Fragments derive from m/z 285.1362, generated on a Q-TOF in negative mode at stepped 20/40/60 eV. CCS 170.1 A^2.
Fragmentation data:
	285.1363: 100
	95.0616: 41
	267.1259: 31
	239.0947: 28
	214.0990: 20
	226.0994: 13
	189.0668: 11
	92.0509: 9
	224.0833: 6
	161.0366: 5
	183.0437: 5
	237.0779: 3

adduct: [M-H]-
neutral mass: 286.1430
precursor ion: C15H17N4O2-
fragments: 267.1259 C15H15N4O-, 239.0947 C13H11N4O-, 95.0616 C5H7N2-
neutral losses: H2O (water) to 267.1259
formula: C15H18N4O2
rdbe: 9
groups: amide, benzene ring, pyrazole
smiles: CCNC(=O)c1ccccc1NC(=O)c1cnn(C)c1C
name: N-[2-(ethylcarbamoyl)phenyl]-1,5-dimethyl-1H-pyrazole-4-carboxamide
